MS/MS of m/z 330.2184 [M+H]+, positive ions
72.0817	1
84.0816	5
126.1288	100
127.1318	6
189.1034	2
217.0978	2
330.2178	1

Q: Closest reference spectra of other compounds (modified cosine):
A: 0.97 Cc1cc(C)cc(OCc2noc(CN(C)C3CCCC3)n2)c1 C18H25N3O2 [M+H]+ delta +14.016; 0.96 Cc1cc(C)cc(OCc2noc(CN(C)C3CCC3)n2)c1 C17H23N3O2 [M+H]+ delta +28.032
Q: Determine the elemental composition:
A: C19H27N3O2
Q: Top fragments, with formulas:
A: 126.1288 C8H16N+, 84.0816 C5H10N+
Q: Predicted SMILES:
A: N(Cc1nc(COc2cc(C)cc(C)c2)no1)(C(C)C)C1CCC1
Q: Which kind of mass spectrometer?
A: Bruker timsTOF Pro 2
Q: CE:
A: stepped 20/40/60 eV
Q: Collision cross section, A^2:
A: 178.4
